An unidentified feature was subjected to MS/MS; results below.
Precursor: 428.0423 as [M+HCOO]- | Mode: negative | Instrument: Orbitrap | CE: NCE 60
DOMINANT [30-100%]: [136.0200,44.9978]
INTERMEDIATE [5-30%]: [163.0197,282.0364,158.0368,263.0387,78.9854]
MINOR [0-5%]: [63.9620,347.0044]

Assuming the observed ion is [M+HCOO]-, M is 428.0423 - 44.9982 = 383.0441 Da.
84 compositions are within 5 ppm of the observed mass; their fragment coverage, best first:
C17H12F3NO4S +0.5 ppm, 100%
C23H13NOS2 +0.6 ppm, 100%
C15H9N7O4S +1.1 ppm, 100%
The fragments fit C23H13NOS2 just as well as C17H12F3NO4S, but the true formula is C17H12F3NO4S (+0.5 ppm, RDBE 11).
Breaking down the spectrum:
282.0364 C16H6F2NO2-, loss of C2H7FO4S
163.0197 C9H4FO2-, loss of C9H9F2NO4S
136.0200 C7H3FNO-, loss of C11H10F2O5S
78.9854 CH3O2S-, loss of C17H10F3NO4
63.9620 O2S-, loss of C18H13F3NO4
Pretty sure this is CS(=O)(=O)c1ccc(Oc2cc(F)cc(C#N)c2)c2c1C(O)C(F)(F)C2 - formula checks out as C17H12F3NO4S.
